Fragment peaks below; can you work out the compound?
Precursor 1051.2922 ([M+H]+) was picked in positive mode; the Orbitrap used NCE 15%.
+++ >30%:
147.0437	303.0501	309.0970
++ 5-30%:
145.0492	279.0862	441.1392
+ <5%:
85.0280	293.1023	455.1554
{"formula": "C47H54O27", "smiles": "CC1OC(OCC2OC(Oc3c(-c4ccc(O)c(O)c4)oc4cc(O)cc(O)c4c3=O)C(OC(=O)C=Cc3ccc(O)cc3)C(OC3OCC(O)C(O)C3O)C2O)C(O)C(OC2OC(CO)C(O)C(O)C2O)C1O", "name": "Camelliquercetiside A"}
